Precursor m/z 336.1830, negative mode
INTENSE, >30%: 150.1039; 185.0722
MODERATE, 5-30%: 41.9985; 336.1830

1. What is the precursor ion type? [M-H]-
2. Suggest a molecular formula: C19H23N5O
3. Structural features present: urea; benzene ring; indole; piperidine; imidazole
4. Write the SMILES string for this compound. O=C(NCCc1c[nH]c2ccccc12)N1CCCCC1c1ncc[nH]1
5. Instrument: Orbitrap ID-X
6. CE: 15% (normalized)
